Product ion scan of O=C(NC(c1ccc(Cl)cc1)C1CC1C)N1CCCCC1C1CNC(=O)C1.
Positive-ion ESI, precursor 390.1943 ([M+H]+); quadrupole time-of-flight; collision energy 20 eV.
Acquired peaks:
143.0861; 3
144.0937; 3
169.1340; 17
179.0626; 100
195.1139; 36
212.1395; 28
CCS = 191.7
